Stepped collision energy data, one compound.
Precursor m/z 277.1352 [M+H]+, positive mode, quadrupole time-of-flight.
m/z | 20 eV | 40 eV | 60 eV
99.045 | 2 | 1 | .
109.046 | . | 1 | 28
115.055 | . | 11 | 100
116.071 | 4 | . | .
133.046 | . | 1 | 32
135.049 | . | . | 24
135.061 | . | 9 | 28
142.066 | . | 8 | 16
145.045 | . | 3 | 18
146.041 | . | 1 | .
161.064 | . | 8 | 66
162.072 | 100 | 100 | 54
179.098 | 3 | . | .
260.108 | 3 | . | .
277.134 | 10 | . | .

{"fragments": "162.072 C10H9FN+; 161.064 C10H8FN+; 145.045 C10H6F+; 135.049 C8H6FN+; 133.046 C9H6F+; 109.046 C7H6F+", "formula": "C15H17FN2O2", "smiles": "O=C(NCCc1c[nH]c2cc(F)ccc12)C1CCOC1"}
